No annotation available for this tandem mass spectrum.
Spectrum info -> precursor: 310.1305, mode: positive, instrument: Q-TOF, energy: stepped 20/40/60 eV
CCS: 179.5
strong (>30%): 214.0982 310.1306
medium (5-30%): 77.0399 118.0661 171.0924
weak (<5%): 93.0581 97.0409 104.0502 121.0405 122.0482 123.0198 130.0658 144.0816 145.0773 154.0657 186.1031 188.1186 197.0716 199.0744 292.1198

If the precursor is [M+H]+, then M = 310.1305 - 1.0073 = 309.1232 Da.
32 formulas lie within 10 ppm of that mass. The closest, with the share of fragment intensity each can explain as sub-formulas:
C13H16FN5O3 -1.6 ppm, 98%
C16H15N5O2 +2.1 ppm, 100%
C14H20N3O3P -3.2 ppm, 98%
C13H19N5O2S -8.8 ppm, 95%
Coverage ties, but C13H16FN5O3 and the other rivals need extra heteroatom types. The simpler C16H15N5O2 is right (+2.1 ppm; RDBE 12).
Annotated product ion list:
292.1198 C16H14N5O+, loss of water (H2O)
214.0982 C12H12N3O+, loss of C4H4N2O
171.0924 C11H11N2+, loss of C5H5N3O2
97.0409 C4H5N2O+, loss of C12H11N3O
77.0399 C6H5+, loss of C10H11N5O2; phenyl
Fragment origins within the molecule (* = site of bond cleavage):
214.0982 *C(=O)Nc1c(C)nn(-c2ccccc2)c1C
171.0924 *c1c(C)nn(-c2ccccc2)c1C
97.0409 *c1ccc(=O)[nH]n1
77.0399 *c1ccccc1
Identity: N-(3,5-dimethyl-1-phenyl-1H-pyrazol-4-yl)-6-oxo-1,6-dihydropyridazine-3-carboxamide, C16H15N5O2, structure Cc1nn(-c2ccccc2)c(C)c1NC(=O)c1ccc(=O)[nH]n1.
